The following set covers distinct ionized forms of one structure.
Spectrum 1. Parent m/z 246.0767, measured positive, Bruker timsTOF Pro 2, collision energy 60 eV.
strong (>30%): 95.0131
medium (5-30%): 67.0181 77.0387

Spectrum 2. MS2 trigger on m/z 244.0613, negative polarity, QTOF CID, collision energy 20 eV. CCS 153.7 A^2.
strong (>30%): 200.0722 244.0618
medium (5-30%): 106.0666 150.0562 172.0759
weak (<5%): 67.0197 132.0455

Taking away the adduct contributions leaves 245.0694 from 246.0767 as [M+H]+, 245.0686 from 244.0613 as [M-H]-.
1. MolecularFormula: C13H11NO4
2. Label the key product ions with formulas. from the [M+H]+ precursor, 95.0131 C5H3O2+, 77.0387 C6H5+, 67.0181 C4H3O+
3. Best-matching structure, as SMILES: Cc1cc(NC(=O)c2ccoc2)ccc1C(=O)O
